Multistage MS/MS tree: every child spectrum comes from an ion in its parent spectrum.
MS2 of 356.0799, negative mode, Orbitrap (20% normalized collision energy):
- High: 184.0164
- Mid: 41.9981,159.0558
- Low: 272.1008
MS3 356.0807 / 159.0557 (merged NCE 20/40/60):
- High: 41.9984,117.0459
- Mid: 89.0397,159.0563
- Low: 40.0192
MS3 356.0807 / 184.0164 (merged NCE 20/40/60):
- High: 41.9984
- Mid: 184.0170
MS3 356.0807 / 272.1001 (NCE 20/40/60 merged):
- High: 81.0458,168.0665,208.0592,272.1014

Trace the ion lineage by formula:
C18H15ClN3O3-, minus C9H8ClNO2 gives C9H7N2O-
C18H15ClN3O3-, minus C10H8N2O gives C8H7ClNO2-
Q: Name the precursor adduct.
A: [M-H]-
Q: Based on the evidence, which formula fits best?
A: C18H16ClN3O3
Q: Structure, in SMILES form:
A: COc1cc(Cl)cc(C(=O)NCCc2nnc(-c3ccccc3)o2)c1
